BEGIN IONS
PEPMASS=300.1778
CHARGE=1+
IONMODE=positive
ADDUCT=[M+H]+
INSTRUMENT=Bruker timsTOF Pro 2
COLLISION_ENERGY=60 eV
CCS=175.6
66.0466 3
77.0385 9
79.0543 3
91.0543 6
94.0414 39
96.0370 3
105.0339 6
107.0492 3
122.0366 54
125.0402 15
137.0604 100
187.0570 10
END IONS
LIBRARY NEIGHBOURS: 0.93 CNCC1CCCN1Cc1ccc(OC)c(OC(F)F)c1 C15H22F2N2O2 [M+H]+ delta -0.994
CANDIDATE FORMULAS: C19H25NS (-0.8 ppm), C16H23F2NO2 (+2.8 ppm), C11H26FN3O3S (+8.8 ppm); 17 CHNOPSFCl formulas within 10 ppm
FORMULA: C16H23F2NO2
FRAGMENTS: 187.0570 C9H9F2O2+, 137.0604 C8H9O2+, 125.0402 C7H6FO+, 122.0366 C7H6O2+, 105.0339 C7H5O+, 94.0414 C6H6O+, 91.0543 C7H7+, 77.0385 C6H5+
SMILES: COc1ccc(CNCC2CCCCC2)cc1OC(F)F
NAME: (cyclohexylmethyl)({[3-(difluoromethoxy)-4-methoxyphenyl]methyl})amine
